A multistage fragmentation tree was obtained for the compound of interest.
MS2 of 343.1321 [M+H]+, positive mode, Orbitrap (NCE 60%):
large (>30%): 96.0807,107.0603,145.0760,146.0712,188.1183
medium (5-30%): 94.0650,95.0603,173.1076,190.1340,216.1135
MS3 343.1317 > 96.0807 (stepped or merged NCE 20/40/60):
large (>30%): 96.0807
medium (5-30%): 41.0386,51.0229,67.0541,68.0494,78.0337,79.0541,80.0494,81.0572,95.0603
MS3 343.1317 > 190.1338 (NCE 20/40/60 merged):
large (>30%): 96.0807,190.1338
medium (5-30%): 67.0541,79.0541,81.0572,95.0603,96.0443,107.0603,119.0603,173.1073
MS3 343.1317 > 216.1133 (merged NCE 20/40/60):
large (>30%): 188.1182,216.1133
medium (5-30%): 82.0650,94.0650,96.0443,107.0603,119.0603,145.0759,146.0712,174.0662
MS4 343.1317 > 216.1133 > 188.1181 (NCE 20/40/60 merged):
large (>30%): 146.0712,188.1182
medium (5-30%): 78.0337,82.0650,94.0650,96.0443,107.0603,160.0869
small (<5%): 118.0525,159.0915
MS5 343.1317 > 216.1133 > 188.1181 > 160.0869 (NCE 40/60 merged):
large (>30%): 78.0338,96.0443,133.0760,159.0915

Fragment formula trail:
C18H20ClN4O+ -(C12H10ClN3O)-> C6H10N+
C18H20ClN4O+ -(C7H4ClNO)-> C11H16N3+
C18H20ClN4O+ -(C6H6ClN)-> C12H14N3O+ -(CO)-> C11H14N3+ -(C2H4)-> C9H10N3+
1. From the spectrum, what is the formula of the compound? C18H19ClN4O
2. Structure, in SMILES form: O=C(Nc1ccccc1Cl)N1CCC2CN(c3ccccn3)CC21
3. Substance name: N-(2-chlorophenyl)-5-(pyridin-2-yl)-octahydropyrrolo[3,4-b]pyrrole-1-carboxamide
